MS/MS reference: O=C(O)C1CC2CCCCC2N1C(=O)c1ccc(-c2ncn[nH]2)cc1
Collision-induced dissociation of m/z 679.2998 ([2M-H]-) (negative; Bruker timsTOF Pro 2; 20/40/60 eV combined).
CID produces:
strong (>30%): 339.1477 [C18H19N4O3-]
medium (5-30%): 144.0571 [C8H6N3-] 295.1565 [C17H19N4O-]
weak (<5%): 267.1612 [C16H19N4-] 679.3015
